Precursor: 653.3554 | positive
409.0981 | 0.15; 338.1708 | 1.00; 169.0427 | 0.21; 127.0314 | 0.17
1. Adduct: [2M+Na]+
2. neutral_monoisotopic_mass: 315.1834
3. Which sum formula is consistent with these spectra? C19H25NO3
4. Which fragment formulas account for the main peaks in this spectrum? 338.1708 C19H25NNaO3+
5. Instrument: Bruker timsTOF Pro 2
6. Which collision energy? 60 eV
7. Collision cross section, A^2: 240.0
